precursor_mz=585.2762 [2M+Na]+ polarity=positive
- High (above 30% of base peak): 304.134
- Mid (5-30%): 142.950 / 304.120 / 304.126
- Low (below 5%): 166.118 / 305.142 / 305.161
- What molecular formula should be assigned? C15H20FNO3
- Deduce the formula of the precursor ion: C30H40F2N2NaO6+
- Major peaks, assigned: 166.118 C8H17NNaO+
- Can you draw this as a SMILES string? CCCOC1CCCN(C(=O)c2cc(F)ccc2O)C1
- Name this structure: 4-fluoro-2-(3-propoxypiperidine-1-carbonyl)phenol
- MS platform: Bruker timsTOF Pro 2
- Which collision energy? stepped 20/40 eV
- Collision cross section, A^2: 225.0
